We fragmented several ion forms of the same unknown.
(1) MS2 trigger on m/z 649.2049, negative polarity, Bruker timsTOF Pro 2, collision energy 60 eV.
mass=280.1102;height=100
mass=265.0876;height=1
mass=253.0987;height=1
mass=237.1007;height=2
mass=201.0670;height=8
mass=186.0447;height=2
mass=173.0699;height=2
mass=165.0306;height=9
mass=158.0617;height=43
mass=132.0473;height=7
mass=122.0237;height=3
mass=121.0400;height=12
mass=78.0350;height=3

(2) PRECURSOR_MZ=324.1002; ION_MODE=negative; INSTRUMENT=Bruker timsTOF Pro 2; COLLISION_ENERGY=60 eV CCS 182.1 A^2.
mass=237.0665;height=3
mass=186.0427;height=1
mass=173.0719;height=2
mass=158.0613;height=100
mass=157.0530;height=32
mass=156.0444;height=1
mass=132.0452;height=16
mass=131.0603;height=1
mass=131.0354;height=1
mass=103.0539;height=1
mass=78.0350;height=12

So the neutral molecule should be 325.1061 from 649.2049 as [2M-H]-, 325.1075 from 324.1002 as [M-H]-.
FORMULA	C17H15N3O4
FRAGMENTS	from the [2M-H]- precursor, 280.1102 C16H14N3O2-, 201.0670 C11H9N2O2-, 165.0306 C7H5N2O3-, 158.0617 C10H8NO-, 121.0400 C6H5N2O-
SMILES	CC(NC(=O)c1ccc(C(=O)O)nc1)c1ccc2c(c1)CC(=O)N2
